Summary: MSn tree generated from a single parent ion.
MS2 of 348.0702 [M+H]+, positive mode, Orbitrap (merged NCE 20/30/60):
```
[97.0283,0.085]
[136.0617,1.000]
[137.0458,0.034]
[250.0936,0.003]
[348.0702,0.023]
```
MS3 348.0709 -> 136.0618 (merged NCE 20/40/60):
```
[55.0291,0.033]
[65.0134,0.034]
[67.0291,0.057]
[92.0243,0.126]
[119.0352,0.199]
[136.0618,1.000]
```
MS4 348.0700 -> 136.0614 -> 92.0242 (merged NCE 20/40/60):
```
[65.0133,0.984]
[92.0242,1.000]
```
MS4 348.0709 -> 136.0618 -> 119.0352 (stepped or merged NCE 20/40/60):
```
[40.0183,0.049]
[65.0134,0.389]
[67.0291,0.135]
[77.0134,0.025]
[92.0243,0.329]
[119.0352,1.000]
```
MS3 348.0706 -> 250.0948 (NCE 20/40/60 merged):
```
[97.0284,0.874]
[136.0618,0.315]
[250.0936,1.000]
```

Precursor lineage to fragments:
C10H15N5O7P+ -(C5H9O7P)-> C5H6N5+ -(CH4N2)-> C4H2N3+
C10H15N5O7P+ -(C5H9O7P)-> C5H6N5+ -(H3N)-> C5H3N4+
C10H15N5O7P+ -(H3O4P)-> C10H12N5O3+
{"formula": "C10H14N5O7P", "class": "Purine nucleotides / Purine ribonucleotides", "np_class": "Carbohydrates; Nucleosides", "smiles": "Nc1ncnc2c1ncn2C1OC(COP(=O)(O)O)C(O)C1O", "name": "5'-adenylic acid", "reported_from": "Homo sapiens, Caenorhabditis elegans, Phaseolus vulgaris and others"}
